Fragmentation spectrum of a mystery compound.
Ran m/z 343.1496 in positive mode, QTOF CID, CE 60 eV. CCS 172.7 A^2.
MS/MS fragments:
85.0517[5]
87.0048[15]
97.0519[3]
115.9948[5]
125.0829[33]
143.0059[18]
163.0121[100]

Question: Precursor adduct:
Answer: [M+H]+
Question: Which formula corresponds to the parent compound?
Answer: C14H17F3N6O
Question: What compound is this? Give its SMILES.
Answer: FC(F)(F)c1c(C(=O)Nc2nncn2C2CC2)cnn1C(C)(C)C
